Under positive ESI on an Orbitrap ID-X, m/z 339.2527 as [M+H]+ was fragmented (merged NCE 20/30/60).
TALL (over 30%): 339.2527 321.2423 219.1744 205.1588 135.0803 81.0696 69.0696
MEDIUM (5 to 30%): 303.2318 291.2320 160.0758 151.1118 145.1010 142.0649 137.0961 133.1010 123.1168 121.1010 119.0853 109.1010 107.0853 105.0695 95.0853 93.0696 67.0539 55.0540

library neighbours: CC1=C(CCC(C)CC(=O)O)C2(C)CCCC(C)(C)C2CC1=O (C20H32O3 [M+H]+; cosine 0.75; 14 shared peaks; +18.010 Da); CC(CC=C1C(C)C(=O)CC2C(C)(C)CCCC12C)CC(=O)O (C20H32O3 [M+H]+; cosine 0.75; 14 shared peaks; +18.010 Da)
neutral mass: 338.2457
candidate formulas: C20H34O4 (-0.8 ppm), C15H35ClN4O2 (+1.7 ppm), C13H34N6O2S (-2.9 ppm), C21H35FS (+3.2 ppm); 10 CHNOPSFCl formulas within 5 ppm
formula: C20H34O4
neutral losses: H2O (water) to 321.2423
smiles: CC1=CC(=O)C2C(C)(C)CCCC2(C)C1CCC(C)(O)C(O)CO
